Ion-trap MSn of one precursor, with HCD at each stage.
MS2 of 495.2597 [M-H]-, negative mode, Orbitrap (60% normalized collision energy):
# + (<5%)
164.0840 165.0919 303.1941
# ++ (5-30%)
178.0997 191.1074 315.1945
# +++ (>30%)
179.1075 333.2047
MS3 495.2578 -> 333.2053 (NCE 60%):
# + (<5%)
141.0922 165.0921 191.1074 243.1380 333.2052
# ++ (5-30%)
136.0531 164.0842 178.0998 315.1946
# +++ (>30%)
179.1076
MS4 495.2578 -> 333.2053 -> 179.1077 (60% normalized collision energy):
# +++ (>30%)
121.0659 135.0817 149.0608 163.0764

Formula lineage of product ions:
C26H39O9- -(C6H10O5)-> C20H29O4- -(C9H14O2)-> C11H15O2-
What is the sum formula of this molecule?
C26H40O9
Please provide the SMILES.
C12(O)CCC(O)C(C)(C)C1CCc1cc(C(C)C)c(OC3OC(CO)C(O)C(O)C3O)c(O)c1C2
